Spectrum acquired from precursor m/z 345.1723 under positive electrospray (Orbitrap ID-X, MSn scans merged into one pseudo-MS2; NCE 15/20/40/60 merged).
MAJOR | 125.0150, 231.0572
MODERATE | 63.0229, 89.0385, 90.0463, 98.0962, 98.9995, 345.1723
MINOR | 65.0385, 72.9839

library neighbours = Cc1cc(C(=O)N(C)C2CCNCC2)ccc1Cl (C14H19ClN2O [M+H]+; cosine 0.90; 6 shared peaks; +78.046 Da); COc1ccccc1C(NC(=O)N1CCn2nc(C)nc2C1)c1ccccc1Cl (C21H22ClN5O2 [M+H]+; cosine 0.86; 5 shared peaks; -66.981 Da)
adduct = [M+H]+
neutral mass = 344.1655
formula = C20H25ClN2O
fragments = 231.0572 C14H12ClO+, 125.0150 C7H6Cl+, 90.0463 C7H6+, 89.0385 C7H5+, 63.0229 C5H3+
smiles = Clc1ccccc1COc1ccc(CNCC2CCNCC2)cc1
